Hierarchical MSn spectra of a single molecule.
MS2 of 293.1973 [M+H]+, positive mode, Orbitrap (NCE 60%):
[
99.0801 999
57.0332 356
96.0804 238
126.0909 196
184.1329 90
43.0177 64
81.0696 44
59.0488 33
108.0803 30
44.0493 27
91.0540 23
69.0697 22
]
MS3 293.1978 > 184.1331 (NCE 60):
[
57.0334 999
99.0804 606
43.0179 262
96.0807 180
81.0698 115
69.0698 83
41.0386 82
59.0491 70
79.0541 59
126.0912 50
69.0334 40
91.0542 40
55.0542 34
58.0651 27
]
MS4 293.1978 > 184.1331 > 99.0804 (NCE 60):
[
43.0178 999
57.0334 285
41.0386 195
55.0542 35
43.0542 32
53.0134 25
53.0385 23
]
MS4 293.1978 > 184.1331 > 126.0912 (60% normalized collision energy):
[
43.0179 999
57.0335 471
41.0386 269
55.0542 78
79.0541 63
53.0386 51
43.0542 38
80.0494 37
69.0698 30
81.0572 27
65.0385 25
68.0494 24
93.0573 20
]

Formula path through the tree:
C15H25N4O2+ -(C5H7N3)-> C10H18NO2+ -(C4H7NO)-> C6H11O+
C15H25N4O2+ -(C5H7N3)-> C10H18NO2+ -(C3H6O)-> C7H12NO+
Q: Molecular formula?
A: C15H24N4O2
Q: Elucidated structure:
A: c1c(C2CC2)nnn1CC(C)NC(=O)C1(C)CCCOC1
